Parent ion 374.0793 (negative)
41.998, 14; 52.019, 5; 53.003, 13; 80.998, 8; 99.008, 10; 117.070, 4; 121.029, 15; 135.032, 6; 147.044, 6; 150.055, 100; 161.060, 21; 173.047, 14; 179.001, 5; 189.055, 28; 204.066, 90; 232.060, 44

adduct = [M+Cl]-
neutral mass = 339.1107
formula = C19H17NO5
fragments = 232.060 C12H10NO4-; 204.066 C11H10NO3-; 189.055 C11H9O3-; 173.047 C10H7NO2-; 161.060 C10H9O2-; 150.055 C8H8NO2-; 121.029 C7H5O2-; 41.998 CNO-
diagnostic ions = 41.998 = cyanate
rdbe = 12
smiles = COC(=O)c1ccc(NC(=O)C2CC(=O)OC2c2ccccc2)cc1
instrument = Orbitrap ID-X
collision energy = NCE 60%
